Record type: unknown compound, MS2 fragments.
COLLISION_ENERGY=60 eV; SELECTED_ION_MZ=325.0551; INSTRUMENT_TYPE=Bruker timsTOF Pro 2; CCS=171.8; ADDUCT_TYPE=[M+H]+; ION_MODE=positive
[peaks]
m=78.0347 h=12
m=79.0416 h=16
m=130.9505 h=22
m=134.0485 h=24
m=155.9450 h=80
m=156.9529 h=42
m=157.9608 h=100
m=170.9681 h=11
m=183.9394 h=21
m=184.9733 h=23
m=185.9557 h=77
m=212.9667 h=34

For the [M+H]+ case the neutral comes to 325.0551 - 1.0073 = 324.0478 Da.
Allowing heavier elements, C14H17BrN2O2 fits at +1.5 ppm (RDBE 7).
Key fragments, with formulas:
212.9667 C7H6BrN2O+, loss of C7H12O
185.9557 C6H5BrNO+, loss of C8H13NO
157.9608 C5H5BrN+, loss of C9H13NO2
156.9529 C5H4BrN+, loss of C9H14NO2
155.9450 C5H3BrN+, loss of C9H15NO2
Cleavage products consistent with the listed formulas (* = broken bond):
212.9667 *CN(*)C(=O)c1cncc(Br)c1
185.9557 *C(=O)c1cncc(Br)c1
157.9608 *c1cncc(Br)c1
156.9529 *c1cncc(Br)c1
With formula C14H17BrN2O2, the structure that explains the spectrum is O=C(c1cncc(Br)c1)N1CCC(O)C12CCCC2.
